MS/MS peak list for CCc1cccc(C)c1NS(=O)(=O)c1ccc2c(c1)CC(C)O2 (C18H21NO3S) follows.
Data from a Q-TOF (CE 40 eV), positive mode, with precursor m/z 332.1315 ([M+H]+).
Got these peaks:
103.0557 65 C8H7+
105.0704 39 C8H9+
120.0816 986 C8H10N+
133.0655 328 C9H9O+
135.1050 999 C9H13N+
149.0611 128
197.0274 70 C9H9O3S+
